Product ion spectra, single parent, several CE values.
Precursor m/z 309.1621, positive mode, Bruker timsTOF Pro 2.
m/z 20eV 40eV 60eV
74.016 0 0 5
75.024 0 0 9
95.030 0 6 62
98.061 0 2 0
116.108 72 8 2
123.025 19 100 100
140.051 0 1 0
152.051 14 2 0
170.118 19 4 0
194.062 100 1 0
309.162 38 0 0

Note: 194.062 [C10H9FNO2+] is the top peak at low CE, replaced by 123.025 [C7H4FO+] once the energy is high.
Name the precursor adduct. [M+H]+. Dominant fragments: 194.062 C10H9FNO2+; 170.118 C9H16NO2+; 152.051 C8H7FNO+; 123.025 C7H4FO+; 116.108 C6H14NO+; 95.030 C6H4F+. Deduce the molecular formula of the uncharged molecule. C16H21FN2O3. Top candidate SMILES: CC1CCOCCN1C(=O)CCNC(=O)c1ccc(F)cc1.
